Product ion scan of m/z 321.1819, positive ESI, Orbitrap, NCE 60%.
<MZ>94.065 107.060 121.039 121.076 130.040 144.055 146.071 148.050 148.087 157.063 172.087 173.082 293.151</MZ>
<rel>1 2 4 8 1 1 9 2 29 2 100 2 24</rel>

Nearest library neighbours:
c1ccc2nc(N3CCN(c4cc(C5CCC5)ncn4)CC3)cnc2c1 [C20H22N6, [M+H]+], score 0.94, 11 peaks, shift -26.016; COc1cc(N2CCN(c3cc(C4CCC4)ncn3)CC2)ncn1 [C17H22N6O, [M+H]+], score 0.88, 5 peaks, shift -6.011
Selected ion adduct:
[M+H]+
Anyone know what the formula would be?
C18H20N6
Which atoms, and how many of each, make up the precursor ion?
C18H21N6+
Assign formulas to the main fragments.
293.151 C16H17N6+; 172.087 C10H10N3+; 148.087 C8H10N3+; 146.071 C8H8N3+; 121.076 C7H9N2+
In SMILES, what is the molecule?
N#Cc1cccc(N2CCN(c3cc(C4CCC4)ncn3)CC2)n1
